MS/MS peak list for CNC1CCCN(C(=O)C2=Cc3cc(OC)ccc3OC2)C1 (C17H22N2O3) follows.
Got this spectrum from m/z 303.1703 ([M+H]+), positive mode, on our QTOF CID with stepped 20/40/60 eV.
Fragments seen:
- s (>30%): 303.171 [C17H23N2O3+]	189.055 [C11H9O3+]	161.061 [C10H9O2+]	118.042 [C8H6O+]
- m (5-30%): 272.128 [C16H18NO3+]	146.037 [C9H6O2+]
- w (<5%): 145.065 [C10H9O+]	141.103 [C7H13N2O+]	113.108 [C6H13N2+]	102.047 [C8H6+]	89.039 [C7H5+]
Collision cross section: 178.1
